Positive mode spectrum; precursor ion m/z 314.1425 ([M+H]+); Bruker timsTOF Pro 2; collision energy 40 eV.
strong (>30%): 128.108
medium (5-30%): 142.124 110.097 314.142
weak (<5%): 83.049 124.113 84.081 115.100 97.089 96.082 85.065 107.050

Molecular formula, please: C15H23NO4S
Enter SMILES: COc1cccc(S(=O)(=O)CCN2CCC(CO)CC2)c1
Which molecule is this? {1-[2-(3-methoxybenzenesulfonyl)ethyl]piperidin-4-yl}methanol
